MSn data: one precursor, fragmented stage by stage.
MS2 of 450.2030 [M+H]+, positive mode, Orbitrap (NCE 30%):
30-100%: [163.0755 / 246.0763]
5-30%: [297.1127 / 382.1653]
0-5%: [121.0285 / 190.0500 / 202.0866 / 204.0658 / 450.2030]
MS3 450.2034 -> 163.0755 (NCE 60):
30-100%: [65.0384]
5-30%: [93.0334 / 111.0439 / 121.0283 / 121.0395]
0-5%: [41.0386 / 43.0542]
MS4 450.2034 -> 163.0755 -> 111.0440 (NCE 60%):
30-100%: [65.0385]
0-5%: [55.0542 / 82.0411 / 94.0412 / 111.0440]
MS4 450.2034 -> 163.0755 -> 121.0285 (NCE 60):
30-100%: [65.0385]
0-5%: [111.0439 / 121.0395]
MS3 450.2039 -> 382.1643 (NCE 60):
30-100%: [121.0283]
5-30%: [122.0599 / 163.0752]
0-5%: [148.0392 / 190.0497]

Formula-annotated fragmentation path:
C25H28N3O5+ -(C15H17N3O3)-> C10H11O2+ -(C4H4)-> C6H7O2+
C25H28N3O5+ -(C15H17N3O3)-> C10H11O2+ -(C3H6)-> C7H5O2+
C25H28N3O5+ -(C3H4N2)-> C22H24NO5+
Formula	C25H27N3O5
Smiles	n1(CCCN2C(=O)C(=O)C(=C(O)c3ccc(OCCC)cc3)C2c2ccc(C)o2)ccnc1
